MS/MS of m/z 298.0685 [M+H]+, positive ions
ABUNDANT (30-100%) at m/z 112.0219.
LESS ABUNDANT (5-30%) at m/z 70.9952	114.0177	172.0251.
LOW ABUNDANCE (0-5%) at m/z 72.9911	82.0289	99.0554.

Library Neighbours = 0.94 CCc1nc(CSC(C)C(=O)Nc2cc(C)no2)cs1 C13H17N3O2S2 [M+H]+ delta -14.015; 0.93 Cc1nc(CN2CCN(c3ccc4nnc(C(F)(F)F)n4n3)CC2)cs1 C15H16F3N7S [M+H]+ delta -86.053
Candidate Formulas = C12H15N3O2S2 (+2.2 ppm), C9H13F2N3O4S (+5.9 ppm), C12H10ClF2N5 (+6.5 ppm); 52 CHNOPSFCl formulas within 10 ppm
Formula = C12H15N3O2S2
Rdbe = 7
Name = N-(3-methyl-1,2-oxazol-5-yl)-2-{[(2-methyl-1,3-thiazol-4-yl)methyl]sulfanyl}propanamide
Smiles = Cc1cc(NC(=O)C(C)SCc2csc(C)n2)on1
Instrument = Bruker timsTOF Pro 2
Collision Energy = 40 eV
Ccs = 162.9
